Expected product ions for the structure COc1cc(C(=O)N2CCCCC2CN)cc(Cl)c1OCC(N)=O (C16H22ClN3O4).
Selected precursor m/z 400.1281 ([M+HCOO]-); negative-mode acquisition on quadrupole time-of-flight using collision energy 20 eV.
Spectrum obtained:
{"mass_to_charge": [294.1010,297.1014,322.0953,354.1219],
 "i": [11,49,3,100],
 "ion": ["C14H17ClN3O2-","C14H18ClN2O3-","C15H17ClN3O3-","C16H21ClN3O4-"]}
Ion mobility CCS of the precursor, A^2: 196.5
